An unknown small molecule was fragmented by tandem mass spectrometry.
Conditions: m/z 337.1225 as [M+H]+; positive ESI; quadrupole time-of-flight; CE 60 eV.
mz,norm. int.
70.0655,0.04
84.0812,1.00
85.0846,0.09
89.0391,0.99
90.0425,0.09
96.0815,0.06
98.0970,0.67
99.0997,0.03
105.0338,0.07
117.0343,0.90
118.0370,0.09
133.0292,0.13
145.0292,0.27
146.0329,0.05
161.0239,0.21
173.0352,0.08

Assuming [M+H]+, subtracting the adduct gives 337.1225 - 1.0073 = 336.1152 Da for the neutral.
Of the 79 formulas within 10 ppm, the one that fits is C16H20N2O4S (+2.5 ppm, RDBE 8).
How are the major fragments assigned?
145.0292 C9H5O2+, loss of C7H16N2O2S
117.0343 C8H5O+, loss of C8H16N2O3S
98.0970 C6H12N+, loss of C10H9NO4S
96.0815 C6H10N+, loss of C10H11NO4S
84.0812 C5H10N+, loss of C11H11NO4S
70.0655 C4H8N+, loss of C12H13NO4S; pyrrolinium (proline/pyrrolidine immonium)
Bond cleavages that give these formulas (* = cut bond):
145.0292 *c1ccc2oc(=O)ccc2c1
98.0970 *CCN1CCCC1
96.0815 *CCN1CCCC1
84.0812 *CN1CCCC1
Solution: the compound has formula C16H20N2O4S and SMILES c12ccc(=O)oc1ccc(S(=O)(=O)N(C)CCN1CCCC1)c2.
